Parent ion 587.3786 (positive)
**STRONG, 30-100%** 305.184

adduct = [2M+Na]+
formula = C15H26N2O3
instrument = Bruker timsTOF Pro 2
collision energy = 40 eV
ccs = 243.3
